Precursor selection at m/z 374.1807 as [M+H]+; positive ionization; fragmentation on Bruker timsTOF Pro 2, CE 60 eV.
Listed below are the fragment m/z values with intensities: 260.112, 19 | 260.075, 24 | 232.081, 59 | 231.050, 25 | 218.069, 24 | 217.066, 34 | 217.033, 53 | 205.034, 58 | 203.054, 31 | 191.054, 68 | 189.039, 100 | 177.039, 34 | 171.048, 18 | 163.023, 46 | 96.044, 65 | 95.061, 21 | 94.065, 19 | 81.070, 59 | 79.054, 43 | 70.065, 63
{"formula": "C16H22F3N5O2", "smiles": "CCOc1cc(CN(C)CC2CCCCO2)nc2nc(C(F)(F)F)nn12"}
